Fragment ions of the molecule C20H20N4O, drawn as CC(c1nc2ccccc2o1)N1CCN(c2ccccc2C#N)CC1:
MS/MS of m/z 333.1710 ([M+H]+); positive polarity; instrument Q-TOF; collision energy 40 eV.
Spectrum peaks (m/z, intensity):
# m/z (Th)  Relative intensity  label
84.082  0.08  C5H10N+
129.045  0.09  C8H5N2+
145.077  0.05  C9H9N2+
146.061  0.03  C9H8NO+
157.077  0.66  C10H9N2+
185.095  0.47
199.111  0.02
214.135  1.00  C13H16N3+
Ion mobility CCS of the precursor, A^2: 183.8
